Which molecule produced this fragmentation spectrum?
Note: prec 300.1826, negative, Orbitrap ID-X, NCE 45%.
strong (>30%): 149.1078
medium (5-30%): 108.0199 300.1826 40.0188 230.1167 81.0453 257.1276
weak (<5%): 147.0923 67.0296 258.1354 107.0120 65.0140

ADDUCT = [M-H]-
FORMULA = C16H23N5O
SMILES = CC(C)n1cc(NC(=O)c2cc(C3CCCCC3)[nH]n2)cn1
